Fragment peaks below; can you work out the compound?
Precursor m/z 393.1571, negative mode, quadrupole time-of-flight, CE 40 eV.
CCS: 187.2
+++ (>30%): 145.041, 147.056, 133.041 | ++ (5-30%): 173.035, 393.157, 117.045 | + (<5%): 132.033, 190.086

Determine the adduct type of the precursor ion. [M-H]-
What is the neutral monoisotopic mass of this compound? 394.1641
Annotate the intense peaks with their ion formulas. 173.035 C9H5N2O2-, 147.056 C8H7N2O-, 145.041 C8H5N2O-, 133.041 C7H5N2O-, 117.045 C7H5N2-
What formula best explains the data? C21H22N4O4
Best-matching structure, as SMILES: c1cc(C(=O)N2CCOCC2)ccc1CNC(=O)Cn1c(=O)[nH]c2ccccc21
